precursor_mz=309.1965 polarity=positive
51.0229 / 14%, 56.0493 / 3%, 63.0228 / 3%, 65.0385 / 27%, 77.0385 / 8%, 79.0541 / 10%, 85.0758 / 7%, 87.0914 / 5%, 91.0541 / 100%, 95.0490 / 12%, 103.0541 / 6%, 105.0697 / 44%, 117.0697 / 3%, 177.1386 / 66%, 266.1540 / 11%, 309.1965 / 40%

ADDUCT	[M+H]+
CANDIDATE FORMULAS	C20H24N2O (+1.2 ppm), C10H22F2N8O (+2.5 ppm), C17H25FN2O2 (-2.5 ppm), C18H29O2P (-4.2 ppm), C19H29ClO (-4.8 ppm); 8 CHNOPSFCl formulas within 5 ppm
FORMULA	C20H24N2O
NAME	1-benzyl-4-(2-phenylpropanoyl)piperazine
SMILES	N1(Cc2ccccc2)CCN(C(=O)C(C)c2ccccc2)CC1
INSTRUMENT	Orbitrap ID-X, MSn scans merged into one pseudo-MS2
COLLISION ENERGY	merged NCE 20/30/40/60
